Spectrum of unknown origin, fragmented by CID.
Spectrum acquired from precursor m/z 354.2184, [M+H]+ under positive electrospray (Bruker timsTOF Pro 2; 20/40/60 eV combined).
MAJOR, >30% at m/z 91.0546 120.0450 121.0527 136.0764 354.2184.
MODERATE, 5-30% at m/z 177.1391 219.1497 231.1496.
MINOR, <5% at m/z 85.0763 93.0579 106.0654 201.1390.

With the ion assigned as [M+H]+, the free molecule has mass 354.2184 - 1.0073 = 353.2111.
Taking C21H27N3O2 from the 31 candidates at 10 ppm (+2.3 ppm error, RDBE 10).
Main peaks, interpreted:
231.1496 C14H19N2O+, loss of C7H9NO
219.1497 C13H19N2O+, loss of C8H9NO
177.1391 C11H17N2+, loss of C10H11NO2
136.0764 C8H10NO+, loss of C13H18N2O
121.0527 C7H7NO+, loss of C14H21N2O
120.0450 C7H6NO+, loss of C14H22N2O
91.0546 C7H7+, loss of C14H21N3O2; benzyl/tropylium
Which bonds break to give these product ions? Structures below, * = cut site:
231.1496 *CCC(=O)N1CCN(Cc2ccccc2)CC1
219.1497 *CC(=O)N1CCN(Cc2ccccc2)CC1
177.1391 *N1CCN(Cc2ccccc2)CC1
136.0764 *CNc1ccccc1OC
Spectrum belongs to 1-(4-benzylpiperazin-1-yl)-3-[(2-methoxyphenyl)amino]propan-1-one (C21H27N3O2); structure given as COc1ccccc1NCCC(=O)N1CCN(Cc2ccccc2)CC1.
